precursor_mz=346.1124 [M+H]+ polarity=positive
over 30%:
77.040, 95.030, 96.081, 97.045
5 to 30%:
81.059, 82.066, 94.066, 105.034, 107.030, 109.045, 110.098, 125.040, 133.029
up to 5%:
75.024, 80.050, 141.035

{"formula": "C15H20FNO5S", "precursor_ion": "C15H21FNO5S+", "diagnostic_ions": "109.045 = fluorobenzyl, 105.034 = benzoyl", "smiles": "Cc1cc(C(=O)O)c(F)c(S(=O)(=O)N2CC(C)C(C)(CO)C2)c1", "instrument": "Bruker timsTOF Pro 2", "collision_energy": "60 eV", "ccs": "173.6"}
